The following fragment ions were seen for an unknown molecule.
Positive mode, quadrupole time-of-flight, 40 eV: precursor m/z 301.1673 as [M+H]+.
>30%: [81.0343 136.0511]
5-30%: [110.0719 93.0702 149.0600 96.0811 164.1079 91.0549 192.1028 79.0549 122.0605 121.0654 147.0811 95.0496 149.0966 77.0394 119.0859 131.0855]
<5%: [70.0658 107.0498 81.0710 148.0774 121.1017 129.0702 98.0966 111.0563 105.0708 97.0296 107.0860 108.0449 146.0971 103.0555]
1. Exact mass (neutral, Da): 300.1586
2. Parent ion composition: C16H21N4O2+
3. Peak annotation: 164.1079 C10H14NO+, 149.0600 C9H9O2+, 136.0511 C6H6N3O+, 110.0719 C5H8N3+, 96.0811 C6H10N+, 93.0702 C7H9+, 91.0549 C7H7+, 81.0343 C5H5O+
4. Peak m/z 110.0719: C5H8N3+
5. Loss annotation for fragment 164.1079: C6H7N3O
6. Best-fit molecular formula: C16H20N4O2
7. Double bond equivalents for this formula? 9
8. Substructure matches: urea, piperidine, furan
9. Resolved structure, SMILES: Cc1nnccc1NC(=O)N1CCC(C)CC1c1ccco1
